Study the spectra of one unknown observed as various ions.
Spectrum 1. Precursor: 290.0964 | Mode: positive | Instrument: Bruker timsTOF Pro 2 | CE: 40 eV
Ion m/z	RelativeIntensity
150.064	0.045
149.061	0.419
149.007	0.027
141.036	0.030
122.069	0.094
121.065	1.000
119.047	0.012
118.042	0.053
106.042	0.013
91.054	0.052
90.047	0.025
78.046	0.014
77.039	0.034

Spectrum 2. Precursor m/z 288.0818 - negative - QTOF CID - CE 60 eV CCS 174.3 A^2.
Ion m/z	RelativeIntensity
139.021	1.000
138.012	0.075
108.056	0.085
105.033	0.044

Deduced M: 289.0891 from 290.0964 as [M+H]+; 289.0891 from 288.0818 as [M-H]-.
State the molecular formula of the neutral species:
C14H15N3O2S
Interpreted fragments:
from the [M+H]+ precursor, 149.061 C9H9O2+, 121.065 C8H9O+, 91.054 C7H7+, 77.039 C6H5+
Give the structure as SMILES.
COC(=O)c1ccc(CSc2nnc(C3CC3)[nH]2)cc1
Identified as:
methyl 4-{[(5-cyclopropyl-4H-1,2,4-triazol-3-yl)sulfanyl]methyl}benzoate
